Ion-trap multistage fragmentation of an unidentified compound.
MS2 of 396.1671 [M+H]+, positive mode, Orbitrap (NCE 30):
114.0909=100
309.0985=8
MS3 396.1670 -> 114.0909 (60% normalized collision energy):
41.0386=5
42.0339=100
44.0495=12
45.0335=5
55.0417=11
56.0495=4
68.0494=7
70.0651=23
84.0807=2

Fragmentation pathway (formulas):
C20H22N5O4+ -(C14H10N4O3)-> C6H12NO+
Anyone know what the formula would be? C20H21N5O4
Molecule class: Benzimidazoles
Structure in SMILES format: c1ccc2nc(NC(=O)c3cccc([N+](=O)[O-])c3)n(CCN3CCOCC3)c2c1
Which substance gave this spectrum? IRAK-1-4 Inhibitor I
